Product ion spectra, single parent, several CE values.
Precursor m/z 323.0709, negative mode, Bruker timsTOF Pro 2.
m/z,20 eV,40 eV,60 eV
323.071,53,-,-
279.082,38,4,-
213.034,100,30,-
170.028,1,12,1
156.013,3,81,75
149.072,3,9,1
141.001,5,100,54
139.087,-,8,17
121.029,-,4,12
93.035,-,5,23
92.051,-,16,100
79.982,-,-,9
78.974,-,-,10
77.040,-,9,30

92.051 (C6H6N-) becomes the base peak at high energy, while 213.034 (C8H9N2O3S-) holds that role at low energy.
Adduct: [M-H]-
Formula: C14H16N2O5S
Smiles: O=C(CNS(=O)(=O)c1ccc(C(=O)O)cc1)NC1C=CCC1
